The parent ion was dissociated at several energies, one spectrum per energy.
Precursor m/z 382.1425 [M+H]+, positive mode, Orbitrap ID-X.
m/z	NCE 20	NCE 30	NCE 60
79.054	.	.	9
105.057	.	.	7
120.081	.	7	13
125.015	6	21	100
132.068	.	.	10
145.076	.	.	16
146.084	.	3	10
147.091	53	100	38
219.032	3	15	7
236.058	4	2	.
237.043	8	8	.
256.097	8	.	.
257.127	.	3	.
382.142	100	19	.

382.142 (C20H21ClN5O+) is most intense at low collision energy but is overtaken by 125.015 (C7H6Cl+) at high collision energy.
1. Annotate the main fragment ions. 219.032 C11H8ClN2O+; 147.091 C9H11N2+; 145.076 C9H9N2+; 132.068 C8H8N2+; 125.015 C7H6Cl+; 120.081 C8H10N+
2. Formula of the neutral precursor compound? C20H20ClN5O
3. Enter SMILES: CN(C)c1ccc(C=NNC(=O)c2ccn(Cc3ccc(Cl)cc3)n2)cc1
